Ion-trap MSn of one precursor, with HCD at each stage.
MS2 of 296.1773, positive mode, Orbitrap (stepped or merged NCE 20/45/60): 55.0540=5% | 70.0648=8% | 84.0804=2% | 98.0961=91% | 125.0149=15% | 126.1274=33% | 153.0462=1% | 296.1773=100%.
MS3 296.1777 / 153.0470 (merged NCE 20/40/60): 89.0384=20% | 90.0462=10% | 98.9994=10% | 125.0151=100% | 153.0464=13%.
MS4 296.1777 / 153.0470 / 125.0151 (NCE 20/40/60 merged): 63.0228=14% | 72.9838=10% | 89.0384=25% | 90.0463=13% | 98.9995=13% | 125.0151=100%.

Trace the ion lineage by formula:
C17H27ClNO+, minus C8H17NO gives C9H10Cl+, minus C2H4 gives C7H6Cl+
{"adduct": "[M+H]+", "formula": "C17H26ClNO", "class": "Benzenoids > Benzene and substituted derivatives > Halobenzenes", "smiles": "C(COCCCN1CCCCC1)Cc1ccc(Cl)cc1", "name": "Pitolisant"}
